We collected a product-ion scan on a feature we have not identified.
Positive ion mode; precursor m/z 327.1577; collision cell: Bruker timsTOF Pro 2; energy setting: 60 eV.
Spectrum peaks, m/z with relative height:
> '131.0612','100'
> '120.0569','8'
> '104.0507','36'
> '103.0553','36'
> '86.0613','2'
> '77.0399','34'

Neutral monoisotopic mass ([M+H]+): 327.1577 - 1.0073 = 326.1504 Da
At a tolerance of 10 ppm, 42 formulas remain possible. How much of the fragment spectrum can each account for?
C16H18N6O2 +4.0 ppm, 100%
C11H19ClN10 +6.6 ppm, 100%
C11H16F2N10 -7.1 ppm, 100%
C15H22N2O6 +8.1 ppm, 100%
C21H18N4 -8.3 ppm, 100%
Candidates C16H18N6O2 and C21H18N4 explain the spectrum equally; C16H18N6O2 is correct (+4.0 ppm, RDBE 11).
Given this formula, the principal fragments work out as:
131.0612 C8H7N2+, loss of C8H12N4O2
120.0569 C6H6N3+, loss of C10H13N3O2
77.0399 C6H5+, loss of C10H14N6O2; phenyl
Substructures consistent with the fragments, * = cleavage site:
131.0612 *Cn1ncc2ccccc21
We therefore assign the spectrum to COC1CC(c2ncn[nH]2)N(C(=O)Cn2ncc3ccccc32)C1, a compound of formula C16H18N6O2.
